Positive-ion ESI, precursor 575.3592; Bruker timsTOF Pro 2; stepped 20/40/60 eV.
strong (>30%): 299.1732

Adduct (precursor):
[2M+Na]+
Top-ranked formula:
C16H24N2O2
Which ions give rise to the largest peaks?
299.1732 C16H24N2NaO2+
